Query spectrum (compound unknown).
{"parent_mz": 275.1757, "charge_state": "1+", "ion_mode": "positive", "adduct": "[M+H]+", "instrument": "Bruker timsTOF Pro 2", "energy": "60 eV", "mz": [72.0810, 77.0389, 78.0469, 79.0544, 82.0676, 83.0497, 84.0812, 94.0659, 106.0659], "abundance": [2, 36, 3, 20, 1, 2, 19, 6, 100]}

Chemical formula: C16H22N2O2
Deduced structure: O=C(CN(CC1CCOC1)C1CC1)Nc1ccccc1
Known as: 2-{cyclopropyl[(oxolan-3-yl)methyl]amino}-N-phenylacetamide
